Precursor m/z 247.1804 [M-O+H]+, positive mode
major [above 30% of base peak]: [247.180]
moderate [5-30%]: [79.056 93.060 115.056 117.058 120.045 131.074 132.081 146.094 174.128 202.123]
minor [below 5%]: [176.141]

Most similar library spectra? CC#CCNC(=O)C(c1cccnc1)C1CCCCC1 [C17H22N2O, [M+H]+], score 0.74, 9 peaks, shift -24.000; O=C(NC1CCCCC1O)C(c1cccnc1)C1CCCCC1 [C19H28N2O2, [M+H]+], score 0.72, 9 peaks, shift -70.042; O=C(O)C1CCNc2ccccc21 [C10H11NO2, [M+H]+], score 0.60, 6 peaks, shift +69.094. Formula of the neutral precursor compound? C15H22N2O2. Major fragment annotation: 202.123 C13H16NO+, 132.081 C9H10N+, 131.074 C9H9N+, 117.058 C8H7N+, 115.056 C9H7+. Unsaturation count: 6. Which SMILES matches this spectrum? Cc1ccccc1N1CCN(CCCC(=O)O)CC1. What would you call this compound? 4-[4-(2-methylphenyl)piperazin-1-yl]butanoic acid. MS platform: Bruker timsTOF Pro 2. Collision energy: stepped 20/40/60 eV. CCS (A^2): 161.7.
